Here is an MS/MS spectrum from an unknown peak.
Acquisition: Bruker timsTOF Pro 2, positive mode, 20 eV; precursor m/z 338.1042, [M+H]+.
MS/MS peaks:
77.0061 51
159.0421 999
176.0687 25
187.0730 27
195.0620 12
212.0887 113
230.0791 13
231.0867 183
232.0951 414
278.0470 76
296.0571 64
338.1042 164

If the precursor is [M+H]+, then M = 338.1042 - 1.0073 = 337.0969 Da.
Elemental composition C14H18F3NO3S (+2.9 ppm, RDBE 5), picked from 74 formulas within 10 ppm.
Going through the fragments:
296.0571 C11H13F3NO3S+, loss of propene (C3H6)
278.0470 C11H11F3NO2S+, loss of C3H8O
232.0951 C11H13F3NO+, loss of C3H6O2S
212.0887 C11H12F2NO+, loss of C3H7FO2S
159.0421 C8H6F3+, loss of C6H13NO3S
77.0061 C2H5OS+, loss of C12H14F3NO2
Fragment-to-structure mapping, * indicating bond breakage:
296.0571 *S(=O)(=O)C(C)C(=O)NCc1ccc(C(F)(F)F)cc1
232.0951 *C(C)C(=O)NCc1ccc(C(F)(F)F)cc1
159.0421 *Cc1ccc(C(F)(F)F)cc1
Assigned: 2-(propane-2-sulfonyl)-N-{[4-(trifluoromethyl)phenyl]methyl}propanamide / C14H18F3NO3S / CC(C)S(=O)(=O)C(C)C(=O)NCc1ccc(C(F)(F)F)cc1
